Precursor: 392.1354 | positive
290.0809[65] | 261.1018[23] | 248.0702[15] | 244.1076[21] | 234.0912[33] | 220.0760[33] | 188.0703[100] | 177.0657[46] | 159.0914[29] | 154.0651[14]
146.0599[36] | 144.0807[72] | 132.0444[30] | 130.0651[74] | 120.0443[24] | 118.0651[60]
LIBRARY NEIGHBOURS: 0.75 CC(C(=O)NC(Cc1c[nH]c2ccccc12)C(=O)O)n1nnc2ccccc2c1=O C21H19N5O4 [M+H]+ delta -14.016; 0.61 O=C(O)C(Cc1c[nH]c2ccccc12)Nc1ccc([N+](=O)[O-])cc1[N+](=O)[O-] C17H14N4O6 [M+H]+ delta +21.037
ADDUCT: [M+H]+
CANDIDATE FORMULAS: C20H17N5O4 (+0.2 ppm), C14H31Cl2N3OS2 (-1.1 ppm), C10H26N5O7PS (-2.4 ppm), C11H26ClN5O6S (-2.8 ppm), C15H26ClN5OS2 (+3.6 ppm); 62 CHNOPSFCl formulas within 5 ppm
FORMULA: C20H17N5O4
GROUPS: carboxylic acid; amide; benzene ring; indole
SMILES: O=C(Cn1nnc2ccccc2c1=O)NC(Cc1c[nH]c2ccccc12)C(=O)O
INSTRUMENT: Orbitrap ID-X
COLLISION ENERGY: NCE 15/20/60 merged
